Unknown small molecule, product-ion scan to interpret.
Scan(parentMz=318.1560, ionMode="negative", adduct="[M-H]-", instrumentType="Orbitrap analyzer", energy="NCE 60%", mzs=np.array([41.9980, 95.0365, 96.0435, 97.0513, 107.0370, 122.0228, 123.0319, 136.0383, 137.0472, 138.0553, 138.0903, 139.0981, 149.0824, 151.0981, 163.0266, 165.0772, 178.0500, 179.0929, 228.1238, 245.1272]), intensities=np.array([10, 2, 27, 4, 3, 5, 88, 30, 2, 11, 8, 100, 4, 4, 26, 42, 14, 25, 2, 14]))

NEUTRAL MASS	319.1644
PRECURSOR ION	C15H20N5O3-
FRAGMENTS	179.0929 C8H11N4O-, 165.0772 C7H9N4O-, 139.0981 C6H11N4-, 136.0383 C5H4N4O-, 96.0435 C3H4N4-
DIAGNOSTIC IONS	41.9980 = cyanate
FORMULA	C15H21N5O3
RDBE	8
GROUPS	amide, methoxy, pyridine
SMILES	COc1cn(CC(=O)Nc2n[nH]c(CC(C)C)n2)c(C)cc1=O
